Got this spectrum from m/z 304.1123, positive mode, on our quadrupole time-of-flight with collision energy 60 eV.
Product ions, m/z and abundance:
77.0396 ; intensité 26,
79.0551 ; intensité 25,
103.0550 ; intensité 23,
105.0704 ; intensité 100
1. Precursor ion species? [M+H]+
2. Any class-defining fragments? 77.0396 = phenyl
3. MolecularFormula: C15H17N3O2S
4. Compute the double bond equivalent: 9
5. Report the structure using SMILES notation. Cc1ccc(CSc2nnc(CN3CCCC3=O)o2)cc1
